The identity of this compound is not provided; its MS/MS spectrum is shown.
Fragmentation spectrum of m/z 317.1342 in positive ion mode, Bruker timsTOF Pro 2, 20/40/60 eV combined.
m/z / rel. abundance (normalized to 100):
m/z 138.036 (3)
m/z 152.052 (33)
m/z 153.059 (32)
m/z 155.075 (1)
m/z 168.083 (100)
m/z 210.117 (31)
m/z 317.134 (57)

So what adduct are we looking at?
[M+H]+
Proposed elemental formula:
C14H21FN2O3S
What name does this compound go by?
1-(4-fluoro-2-methoxyphenyl)-4-(propane-1-sulfonyl)piperazine
Give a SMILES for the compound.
CCCS(=O)(=O)N1CCN(c2ccc(F)cc2OC)CC1
